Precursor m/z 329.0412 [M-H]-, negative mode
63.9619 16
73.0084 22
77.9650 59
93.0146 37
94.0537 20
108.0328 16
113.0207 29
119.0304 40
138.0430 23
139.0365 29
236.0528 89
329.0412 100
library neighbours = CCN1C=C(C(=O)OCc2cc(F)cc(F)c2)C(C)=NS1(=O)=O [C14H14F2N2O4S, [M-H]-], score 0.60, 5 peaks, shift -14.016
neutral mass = 330.0486
formula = C13H12F2N2O4S
fragments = 236.0528 C12H8F2NO2-; 93.0146 C6H2F-; 77.9650 NO2S-
name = 2,5-DIFLUOROBENZYL 2,5-DIMETHYL-2H-1,2,6-THIADIAZINE-4-CARBOXYLATE 1,1-DIOXIDE
smiles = CC1=NS(=O)(=O)N(C)C=C1C(=O)OCc1cc(F)ccc1F
instrument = Orbitrap ID-X, MSn scans merged into one pseudo-MS2
collision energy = merged NCE 20/30/40/60
